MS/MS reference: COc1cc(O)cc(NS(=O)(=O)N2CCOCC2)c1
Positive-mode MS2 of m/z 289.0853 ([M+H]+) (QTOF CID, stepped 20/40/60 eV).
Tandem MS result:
strong, > 30 %: 202.0173 [C7H8NO4S+]; 139.0636 [C7H9NO2+]; 138.0556 [C7H8NO2+]; 110.0613 [C6H8NO+]; 111.0455 [C6H7O2+]
medium, 5–30 %: 88.0767 [C4H10NO+]; 108.0453 [C6H6NO+]; 289.0863 [C11H17N2O5S+]
CCS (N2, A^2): 163.4
